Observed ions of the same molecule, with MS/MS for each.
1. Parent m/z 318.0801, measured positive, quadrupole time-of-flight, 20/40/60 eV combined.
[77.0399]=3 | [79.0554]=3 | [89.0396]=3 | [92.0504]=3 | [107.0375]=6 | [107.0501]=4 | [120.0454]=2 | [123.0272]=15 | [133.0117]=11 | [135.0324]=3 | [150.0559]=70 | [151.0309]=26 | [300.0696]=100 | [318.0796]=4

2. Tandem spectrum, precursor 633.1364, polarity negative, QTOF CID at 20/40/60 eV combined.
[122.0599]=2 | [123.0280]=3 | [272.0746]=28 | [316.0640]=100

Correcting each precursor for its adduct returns 317.0728 from 318.0801 as [M+H]+; 317.0718 from 633.1364 as [2M-H]-.
Formula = C16H15NO4S
Fragments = from the [2M-H]- precursor, 316.0640 C16H14NO4S-, 272.0746 C15H14NO2S-
Smiles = COc1cc(NC(=O)C2CC2c2ccsc2)ccc1C(=O)O
